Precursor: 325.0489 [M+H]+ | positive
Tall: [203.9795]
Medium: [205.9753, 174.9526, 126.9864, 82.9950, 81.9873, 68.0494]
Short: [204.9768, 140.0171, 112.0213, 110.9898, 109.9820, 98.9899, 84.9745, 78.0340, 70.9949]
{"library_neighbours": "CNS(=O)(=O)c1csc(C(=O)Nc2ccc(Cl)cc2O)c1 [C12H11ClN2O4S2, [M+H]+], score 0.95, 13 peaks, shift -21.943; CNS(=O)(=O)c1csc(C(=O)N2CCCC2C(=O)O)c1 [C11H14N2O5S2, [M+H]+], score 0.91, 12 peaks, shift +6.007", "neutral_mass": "324.0414", "formula": "C11H14F2N2O3S2", "smiles": "CNS(=O)(=O)c1csc(C(=O)N(CC(F)F)C2CC2)c1", "name": "N-cyclopropyl-N-(2,2-difluoroethyl)-4-(methylsulfamoyl)thiophene-2-carboxamide", "instrument": "Bruker timsTOF Pro 2", "collision_energy": "20/40/60 eV combined", "ccs": "167.7"}
